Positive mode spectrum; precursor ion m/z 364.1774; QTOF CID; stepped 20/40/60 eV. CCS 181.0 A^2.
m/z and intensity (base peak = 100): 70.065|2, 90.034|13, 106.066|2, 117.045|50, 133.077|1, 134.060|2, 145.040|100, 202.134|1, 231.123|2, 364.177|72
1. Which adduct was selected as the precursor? [M+H]+
2. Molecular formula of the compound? C20H21N5O2
3. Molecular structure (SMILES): O=C(CCc1cccnc1)NC1CCN(C(=O)c2cccc3[nH]ncc23)C1
4. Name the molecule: N-[(3R)-1-(1H-indazole-4-carbonyl)pyrrolidin-3-yl]-3-(pyridin-3-yl)propanamide
